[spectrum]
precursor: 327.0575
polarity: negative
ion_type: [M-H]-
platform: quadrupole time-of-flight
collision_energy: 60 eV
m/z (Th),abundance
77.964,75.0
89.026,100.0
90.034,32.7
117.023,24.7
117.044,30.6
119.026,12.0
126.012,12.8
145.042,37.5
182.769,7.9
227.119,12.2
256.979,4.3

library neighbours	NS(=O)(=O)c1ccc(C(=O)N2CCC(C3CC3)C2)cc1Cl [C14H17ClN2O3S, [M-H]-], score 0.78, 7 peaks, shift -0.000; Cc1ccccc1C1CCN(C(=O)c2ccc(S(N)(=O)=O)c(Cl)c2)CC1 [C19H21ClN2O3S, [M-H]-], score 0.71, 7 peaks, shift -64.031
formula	C14H17ClN2O3S
rdbe	7
name	4-[(1R,6R)-7-azabicyclo[4.2.0]octane-7-carbonyl]-3-chlorobenzene-1-sulfonamide
smiles	NS(=O)(=O)c1ccc(C(=O)N2CC3CCCCC32)c(Cl)c1
